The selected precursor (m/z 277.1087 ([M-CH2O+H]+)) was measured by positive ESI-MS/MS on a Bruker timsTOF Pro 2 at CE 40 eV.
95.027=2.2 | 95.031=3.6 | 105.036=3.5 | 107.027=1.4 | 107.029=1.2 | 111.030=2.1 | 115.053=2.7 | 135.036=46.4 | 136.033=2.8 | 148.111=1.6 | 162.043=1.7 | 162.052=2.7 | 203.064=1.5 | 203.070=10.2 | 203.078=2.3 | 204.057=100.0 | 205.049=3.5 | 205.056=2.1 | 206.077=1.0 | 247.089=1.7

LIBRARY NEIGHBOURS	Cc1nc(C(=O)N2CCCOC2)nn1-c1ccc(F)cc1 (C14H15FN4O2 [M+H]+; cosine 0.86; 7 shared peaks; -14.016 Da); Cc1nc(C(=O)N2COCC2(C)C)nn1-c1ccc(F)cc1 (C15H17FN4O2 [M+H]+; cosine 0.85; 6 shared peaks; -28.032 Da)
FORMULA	C14H15FN4O3
PRECURSOR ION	C13H14FN4O2+
FRAGMENTS	204.057 C10H7FN3O+
RDBE	9
SMILES	Cc1nc(C(=O)NCC2COCO2)nn1-c1ccc(F)cc1
